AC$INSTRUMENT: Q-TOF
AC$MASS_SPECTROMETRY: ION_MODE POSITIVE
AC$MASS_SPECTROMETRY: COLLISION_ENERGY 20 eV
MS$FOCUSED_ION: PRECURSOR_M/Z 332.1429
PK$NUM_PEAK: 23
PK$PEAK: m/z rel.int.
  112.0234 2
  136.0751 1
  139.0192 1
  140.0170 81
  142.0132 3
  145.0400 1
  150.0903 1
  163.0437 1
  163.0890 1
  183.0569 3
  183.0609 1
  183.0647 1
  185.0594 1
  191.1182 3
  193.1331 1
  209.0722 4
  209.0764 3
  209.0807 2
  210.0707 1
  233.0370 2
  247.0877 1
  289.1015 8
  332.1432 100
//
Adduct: [M+H]+
Formula: C17H21N3O2S
Rdbe: 9
Groups: amide; methoxy; aniline nitrogen; benzene ring; piperazine; thiazole
Smiles: COc1ccccc1N1CCN(C(=O)c2sc(C)nc2C)CC1
